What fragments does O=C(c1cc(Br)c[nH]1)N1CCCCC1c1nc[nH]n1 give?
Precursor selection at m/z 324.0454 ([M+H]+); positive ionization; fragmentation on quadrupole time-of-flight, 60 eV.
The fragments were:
70.0407		31 [C2H4N3+]
84.0815		100 [C5H10N+]
92.9343		3
108.0563		5 [C5H6N3+]
116.9338		3
136.0877		8 [C7H10N3+]
143.9448		13 [C4H3BrN+]
153.1136		4 [C7H13N4+]
171.9401		14 [C5H3BrNO+]
